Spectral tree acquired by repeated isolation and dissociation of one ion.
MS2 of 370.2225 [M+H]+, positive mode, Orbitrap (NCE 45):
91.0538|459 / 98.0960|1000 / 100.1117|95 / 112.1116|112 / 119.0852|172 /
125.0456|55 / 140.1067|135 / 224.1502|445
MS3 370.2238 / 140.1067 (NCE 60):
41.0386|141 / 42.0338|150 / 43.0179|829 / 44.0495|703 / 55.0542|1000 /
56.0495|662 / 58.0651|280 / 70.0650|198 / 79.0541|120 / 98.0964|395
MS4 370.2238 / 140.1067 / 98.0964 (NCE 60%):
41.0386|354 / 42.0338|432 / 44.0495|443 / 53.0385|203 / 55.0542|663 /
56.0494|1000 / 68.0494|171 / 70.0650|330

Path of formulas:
C20H28N5O2+, minus C12H14N4O gives C8H14NO+, minus C2H2O gives C6H12N+
Which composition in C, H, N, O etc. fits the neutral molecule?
C20H27N5O2
Connectivity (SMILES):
n1cn(CC(=O)N2CCCCCC2)nc1NC(=O)C(CC)c1ccccc1
